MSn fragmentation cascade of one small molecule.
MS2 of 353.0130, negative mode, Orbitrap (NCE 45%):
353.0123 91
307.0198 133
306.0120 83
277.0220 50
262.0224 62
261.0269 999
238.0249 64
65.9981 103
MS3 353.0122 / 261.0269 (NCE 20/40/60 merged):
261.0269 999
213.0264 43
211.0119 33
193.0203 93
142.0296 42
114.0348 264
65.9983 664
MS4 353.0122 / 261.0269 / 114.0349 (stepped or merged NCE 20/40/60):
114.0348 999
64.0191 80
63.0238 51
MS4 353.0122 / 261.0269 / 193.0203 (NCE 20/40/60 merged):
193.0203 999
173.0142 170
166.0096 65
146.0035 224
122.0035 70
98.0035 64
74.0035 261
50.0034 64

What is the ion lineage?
C13H4F3N4O5-, minus N2O4 gives C13H4F3N2O-
Determine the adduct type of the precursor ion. [M-H]-. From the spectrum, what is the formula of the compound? C13H5F3N4O5. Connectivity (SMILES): c1(-c2cccc([N+](=O)[O-])c2)[nH]c(=O)c(C#N)c(C(F)(F)F)c1[N+](=O)[O-]. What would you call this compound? SynuClean-D.
